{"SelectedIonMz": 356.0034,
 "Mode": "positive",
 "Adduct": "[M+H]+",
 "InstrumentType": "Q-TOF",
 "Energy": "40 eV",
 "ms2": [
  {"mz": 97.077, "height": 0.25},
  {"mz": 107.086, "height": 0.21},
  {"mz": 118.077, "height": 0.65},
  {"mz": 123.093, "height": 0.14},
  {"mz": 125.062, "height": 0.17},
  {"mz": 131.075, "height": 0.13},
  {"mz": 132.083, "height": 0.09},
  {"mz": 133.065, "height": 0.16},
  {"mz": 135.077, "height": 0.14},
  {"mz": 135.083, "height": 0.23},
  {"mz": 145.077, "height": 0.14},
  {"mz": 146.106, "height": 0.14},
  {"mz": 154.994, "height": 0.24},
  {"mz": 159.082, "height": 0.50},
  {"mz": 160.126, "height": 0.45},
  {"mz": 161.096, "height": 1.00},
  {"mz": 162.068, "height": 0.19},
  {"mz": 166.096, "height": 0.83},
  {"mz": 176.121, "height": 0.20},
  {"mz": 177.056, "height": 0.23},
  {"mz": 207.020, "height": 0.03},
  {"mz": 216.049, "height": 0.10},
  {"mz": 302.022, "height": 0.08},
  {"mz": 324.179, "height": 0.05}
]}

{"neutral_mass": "354.9951", "precursor_ion": "C11H15ClNO6S2+", "formula": "C11H14ClNO6S2", "rdbe": "5", "groups": "carboxylic acid; sulfone; sulfonamide; benzene ring; aryl chloride", "smiles": "CC(CS(C)(=O)=O)NS(=O)(=O)c1cc(Cl)cc(C(=O)O)c1"}
